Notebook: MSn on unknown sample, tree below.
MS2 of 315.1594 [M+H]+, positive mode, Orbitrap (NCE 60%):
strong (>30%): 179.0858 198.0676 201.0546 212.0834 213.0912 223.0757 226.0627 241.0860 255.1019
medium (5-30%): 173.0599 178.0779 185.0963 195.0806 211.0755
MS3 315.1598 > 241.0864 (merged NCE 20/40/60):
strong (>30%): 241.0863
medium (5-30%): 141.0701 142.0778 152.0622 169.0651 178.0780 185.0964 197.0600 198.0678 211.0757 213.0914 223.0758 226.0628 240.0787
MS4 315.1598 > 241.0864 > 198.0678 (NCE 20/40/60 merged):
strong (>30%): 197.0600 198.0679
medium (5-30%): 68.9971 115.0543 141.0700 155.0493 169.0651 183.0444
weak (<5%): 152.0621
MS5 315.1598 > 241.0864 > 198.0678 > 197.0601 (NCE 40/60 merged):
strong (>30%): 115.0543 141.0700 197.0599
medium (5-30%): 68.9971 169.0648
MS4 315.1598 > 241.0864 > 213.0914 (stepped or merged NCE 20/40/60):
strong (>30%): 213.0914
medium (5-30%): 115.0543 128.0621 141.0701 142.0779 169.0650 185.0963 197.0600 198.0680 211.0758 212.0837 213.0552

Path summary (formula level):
C19H23O4+ -(C4H10O)-> C15H13O3+ -(C2H3O)-> C13H10O2+ -(H)-> C13H9O2+
C19H23O4+ -(C4H10O)-> C15H13O3+ -(CO)-> C14H13O2+
{"formula": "C19H22O4", "class": "Furanocoumarins", "smiles": "C=CC(C)(C)c1cc2cc3c(cc2oc1=O)OC(C(C)(C)O)C3", "name": "Rutamarin alcohol"}
